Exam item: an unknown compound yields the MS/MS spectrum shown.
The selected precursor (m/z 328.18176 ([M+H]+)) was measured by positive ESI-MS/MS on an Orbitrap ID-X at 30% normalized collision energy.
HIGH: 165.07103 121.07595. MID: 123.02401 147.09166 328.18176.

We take [M+H]+, so the intact neutral weighs 328.18176 - 1.0073 = 327.1745 Da.
Mass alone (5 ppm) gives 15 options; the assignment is C19H22FN3O, error -0.6 ppm, RDBE 10.
Here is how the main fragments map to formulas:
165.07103 C10H10FO+, loss of C9H13N3
147.09166 C9H11N2+, loss of C10H12FNO
123.02401 C7H4FO+, loss of C12H19N3
121.07595 C7H9N2+, loss of C12H14FNO
These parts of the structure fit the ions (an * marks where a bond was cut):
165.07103 *CCCC(=O)c1ccc(F)cc1
147.09166 *CCN(CC*)c1ccccn1
123.02401 *C(=O)c1ccc(F)cc1
So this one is Azaperone, C19H22FN3O, with SMILES O=C(CCCN1CCN(c2ccccn2)CC1)c1ccc(F)cc1.
